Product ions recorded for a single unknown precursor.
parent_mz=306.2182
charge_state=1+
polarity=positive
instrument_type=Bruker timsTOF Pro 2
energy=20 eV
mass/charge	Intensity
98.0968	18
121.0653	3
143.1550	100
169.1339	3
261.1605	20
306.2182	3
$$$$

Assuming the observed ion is [M+H]+, M is 306.2182 - 1.0073 = 305.2109 Da.
My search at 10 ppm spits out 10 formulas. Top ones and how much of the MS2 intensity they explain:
C10H27N9S -0.3 ppm, 96%
C14H28FN3O3 -1.8 ppm, 85%
C17H27N3O2 +2.0 ppm, 100%
C12H28ClN7 +4.8 ppm, 98%
Fragments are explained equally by C17H27N3O2 and C12H28ClN7; identified formula C17H27N3O2 (+2.0 ppm, RDBE 6).
Reading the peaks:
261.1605 C15H21N2O2+, loss of dimethylamine or ethylamine (C2H7N)
143.1550 C8H19N2+, loss of C9H9NO2
98.0968 C6H12N+, loss of C11H16N2O2
Fragment-to-structure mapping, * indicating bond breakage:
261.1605 *CC1CCCCN1C(=O)NCc1ccccc1OC
143.1550 *N1CCCCC1CN(C)C
Conclusion: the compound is C1CCC(CN(C)C)N(C(=O)NCc2ccccc2OC)C1, formula C17H27N3O2.
